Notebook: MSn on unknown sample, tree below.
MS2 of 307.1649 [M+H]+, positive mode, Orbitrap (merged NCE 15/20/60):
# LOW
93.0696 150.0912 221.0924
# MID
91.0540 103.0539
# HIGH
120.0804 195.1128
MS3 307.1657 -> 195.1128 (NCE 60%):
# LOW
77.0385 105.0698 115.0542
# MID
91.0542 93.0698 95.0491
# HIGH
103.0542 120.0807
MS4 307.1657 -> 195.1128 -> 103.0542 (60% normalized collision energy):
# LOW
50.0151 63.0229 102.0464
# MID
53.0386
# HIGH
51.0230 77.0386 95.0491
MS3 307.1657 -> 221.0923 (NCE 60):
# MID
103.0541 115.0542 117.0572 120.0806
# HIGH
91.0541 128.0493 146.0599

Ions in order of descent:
C16H23N2O4+ -(C6H8O2)-> C10H15N2O2+ -(C2H8N2O2)-> C8H7+
C16H23N2O4+ -(C5H10O)-> C11H13N2O3+
FORMULA: C16H22N2O4
SMILES: NC(=O)C(O)C(Cc1ccccc1)NC(=O)OC1CCCC1
